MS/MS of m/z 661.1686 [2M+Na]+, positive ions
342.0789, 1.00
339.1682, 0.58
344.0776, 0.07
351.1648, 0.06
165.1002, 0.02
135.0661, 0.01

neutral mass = 319.0890
formula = C13H18FNO5S
smiles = COc1ccc(S(=O)(=O)NC(C(=O)O)C(C)C)c(C)c1F
instrument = Bruker timsTOF Pro 2
collision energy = stepped 20/40/60 eV
ccs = 248.2
